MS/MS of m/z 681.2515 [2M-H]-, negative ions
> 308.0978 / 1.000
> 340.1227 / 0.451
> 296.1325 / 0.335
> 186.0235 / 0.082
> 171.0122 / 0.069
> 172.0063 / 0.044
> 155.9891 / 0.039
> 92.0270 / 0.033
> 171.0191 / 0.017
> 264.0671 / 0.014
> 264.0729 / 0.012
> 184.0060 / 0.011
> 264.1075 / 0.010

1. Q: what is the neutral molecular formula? C16H23NO5S
2. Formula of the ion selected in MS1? C32H45N2O10S2-
3. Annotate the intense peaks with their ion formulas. 340.1227 C16H22NO5S-; 296.1325 C15H22NO3S-; 186.0235 C7H8NO3S-
4. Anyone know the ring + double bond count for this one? 6
5. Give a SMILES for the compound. COc1cccc(S(=O)(=O)N2CCCCC2CCCC(=O)O)c1
6. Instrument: Bruker timsTOF Pro 2
7. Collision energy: 60 eV
8. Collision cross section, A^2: 245.2
